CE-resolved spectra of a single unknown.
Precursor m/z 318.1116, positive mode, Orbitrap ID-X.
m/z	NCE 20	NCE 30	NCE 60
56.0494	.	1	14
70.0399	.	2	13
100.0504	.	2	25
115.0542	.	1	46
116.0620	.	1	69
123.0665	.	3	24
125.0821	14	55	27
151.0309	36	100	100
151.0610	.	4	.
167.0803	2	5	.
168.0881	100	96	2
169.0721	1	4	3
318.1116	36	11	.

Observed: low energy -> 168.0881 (C6H10N5O+) base peak; high energy -> 151.0309 (C9H8Cl+) base peak.
adduct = [M+H]+
formula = C15H16ClN5O
smiles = O=C(NC1CCc2c(Cl)cccc21)N1CCn2cnnc2C1
